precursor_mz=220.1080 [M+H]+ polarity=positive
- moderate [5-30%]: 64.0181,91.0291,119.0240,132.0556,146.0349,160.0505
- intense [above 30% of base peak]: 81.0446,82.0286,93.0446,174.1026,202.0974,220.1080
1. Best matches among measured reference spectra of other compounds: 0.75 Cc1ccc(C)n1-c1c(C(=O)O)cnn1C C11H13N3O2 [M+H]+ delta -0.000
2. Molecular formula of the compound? C11H13N3O2
3. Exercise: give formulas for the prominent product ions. 202.0974 C11H12N3O+; 174.1026 C10H12N3+; 132.0556 C7H6N3+
4. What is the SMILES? CC(C)Cc1nnc2c(C(=O)O)cccn12
5. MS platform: Orbitrap ID-X
6. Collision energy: NCE 45
